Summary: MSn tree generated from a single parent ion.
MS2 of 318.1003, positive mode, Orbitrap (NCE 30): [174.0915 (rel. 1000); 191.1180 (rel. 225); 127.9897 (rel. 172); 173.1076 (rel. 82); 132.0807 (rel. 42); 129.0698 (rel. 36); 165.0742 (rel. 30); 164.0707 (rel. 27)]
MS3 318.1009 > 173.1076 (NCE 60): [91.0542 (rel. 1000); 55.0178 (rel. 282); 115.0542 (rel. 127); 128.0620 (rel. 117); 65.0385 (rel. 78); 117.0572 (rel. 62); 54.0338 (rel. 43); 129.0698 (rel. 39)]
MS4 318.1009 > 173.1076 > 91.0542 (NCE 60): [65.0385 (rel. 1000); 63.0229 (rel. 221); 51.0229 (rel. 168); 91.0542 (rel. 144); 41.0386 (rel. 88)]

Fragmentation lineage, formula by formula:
C16H17ClN3O2+ -(C5H4ClNO2)-> C11H13N2+ -(C4H6N2)-> C7H7+
What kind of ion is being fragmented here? [M+H]+. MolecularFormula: C16H16ClN3O2. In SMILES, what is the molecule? c1cccc(C2NC(=O)CCC2NC(=O)c2cc(Cl)c[nH]2)c1.
